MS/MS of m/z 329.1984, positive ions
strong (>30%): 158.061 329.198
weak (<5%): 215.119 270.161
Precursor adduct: [M+H]+
Deduce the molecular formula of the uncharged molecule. C18H24N4O2
How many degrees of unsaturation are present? 9
Structural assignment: CNC(=O)CN1CCCN(C(=O)c2cccc3c2ccn3C)CC1
Instrument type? Bruker timsTOF Pro 2
Energy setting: 20 eV
